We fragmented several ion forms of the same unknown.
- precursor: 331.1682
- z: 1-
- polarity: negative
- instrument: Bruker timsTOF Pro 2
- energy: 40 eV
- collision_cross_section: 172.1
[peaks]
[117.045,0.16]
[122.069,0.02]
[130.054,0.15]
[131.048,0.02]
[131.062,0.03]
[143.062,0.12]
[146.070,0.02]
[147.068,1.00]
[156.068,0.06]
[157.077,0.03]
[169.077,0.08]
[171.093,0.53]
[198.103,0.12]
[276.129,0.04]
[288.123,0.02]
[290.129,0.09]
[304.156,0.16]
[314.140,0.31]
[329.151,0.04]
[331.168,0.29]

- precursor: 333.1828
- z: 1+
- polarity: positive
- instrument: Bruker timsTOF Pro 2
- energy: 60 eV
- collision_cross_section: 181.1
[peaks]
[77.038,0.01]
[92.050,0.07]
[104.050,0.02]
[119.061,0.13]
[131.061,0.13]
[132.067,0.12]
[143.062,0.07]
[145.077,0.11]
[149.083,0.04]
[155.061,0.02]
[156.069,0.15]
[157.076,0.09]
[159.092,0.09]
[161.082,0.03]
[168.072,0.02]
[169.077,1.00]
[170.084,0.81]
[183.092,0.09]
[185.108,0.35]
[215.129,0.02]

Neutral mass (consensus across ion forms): 332.1755 from 331.1682 as [M-H]-, 332.1755 from 333.1828 as [M+H]+
Determine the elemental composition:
C19H20N6
Major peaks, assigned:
from the [M+H]+ precursor, 185.108 C12H13N2+; 170.084 C11H10N2+; 169.077 C11H9N2+; 156.069 C10H8N2+; 119.061 C7H7N2+
Proper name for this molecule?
3-[3-(1H-1,3-benzodiazol-2-yl)piperidin-1-yl]-5,6-dimethylpyridazine-4-carbonitrile
Candidate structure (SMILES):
Cc1nnc(N2CCCC(c3nc4ccccc4[nH]3)C2)c(C#N)c1C
